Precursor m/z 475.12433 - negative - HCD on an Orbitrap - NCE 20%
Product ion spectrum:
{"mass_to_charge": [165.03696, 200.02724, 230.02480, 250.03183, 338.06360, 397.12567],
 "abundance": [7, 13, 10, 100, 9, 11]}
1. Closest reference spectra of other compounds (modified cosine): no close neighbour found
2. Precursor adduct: [M-H]-
3. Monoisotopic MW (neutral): 476.1318
4. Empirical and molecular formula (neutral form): C25H21FN4O3S
5. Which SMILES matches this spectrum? COc1ccccc1-n1c(CNC(=O)c2ccccc2F)nnc1SCC(=O)c1ccccc1
